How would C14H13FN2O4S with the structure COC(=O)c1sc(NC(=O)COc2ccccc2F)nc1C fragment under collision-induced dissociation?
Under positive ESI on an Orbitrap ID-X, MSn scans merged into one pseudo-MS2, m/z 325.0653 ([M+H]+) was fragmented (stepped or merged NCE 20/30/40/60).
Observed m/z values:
[185.0379,1000] C7H9N2O2S+
[325.0653,754] C14H14FN2O4S+
[173.0380,362] C6H9N2O2S+
[172.0301,321] C6H8N2O2S+
[199.0171,309] C7H7N2O3S+
[141.0116,271] C5H5N2OS+
[112.0089,206] C4H4N2S+
[70.9823,120]
[214.0407,119] C8H10N2O3S+
[70.9949,112]
[97.0445,100] C6H6F+
[126.0007,99] C5H4NOS+
[69.9871,96]
[114.0245,96] C4H6N2S+
[213.0330,74] C8H9N2O3S+
[158.0269,68] C6H8NO2S+
[153.0116,68] C6H5N2OS+
[140.0038,66] C5H4N2OS+
[125.0167,65] C5H5N2S+
[113.0167,62] C4H5N2S+
